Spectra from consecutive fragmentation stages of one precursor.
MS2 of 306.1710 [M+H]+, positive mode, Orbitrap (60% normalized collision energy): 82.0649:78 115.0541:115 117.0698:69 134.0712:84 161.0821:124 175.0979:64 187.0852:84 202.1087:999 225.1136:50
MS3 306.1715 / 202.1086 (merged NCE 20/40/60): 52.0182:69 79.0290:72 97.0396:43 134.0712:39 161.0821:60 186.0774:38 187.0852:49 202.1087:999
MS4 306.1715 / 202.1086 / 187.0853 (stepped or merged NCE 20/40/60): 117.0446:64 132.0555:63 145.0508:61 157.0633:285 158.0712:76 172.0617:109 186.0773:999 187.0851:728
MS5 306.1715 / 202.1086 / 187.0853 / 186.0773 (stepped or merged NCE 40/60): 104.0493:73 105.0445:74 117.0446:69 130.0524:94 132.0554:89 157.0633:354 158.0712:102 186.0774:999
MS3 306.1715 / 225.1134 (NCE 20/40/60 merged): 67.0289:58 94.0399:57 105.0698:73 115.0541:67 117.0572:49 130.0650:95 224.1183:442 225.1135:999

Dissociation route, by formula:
C18H20N5+, minus C8H8 gives C10H12N5+, minus CH3 gives C9H9N5+, minus H gives C9H8N5+
{"formula": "C18H19N5", "smiles": "Cc1cc(C)n(-c2nccnc2N2CCc3ccccc3C2)n1", "name": "2-[3-(3,5-dimethyl-1H-pyrazol-1-yl)pyrazin-2-yl]-1,2,3,4-tetrahydroisoquinoline"}
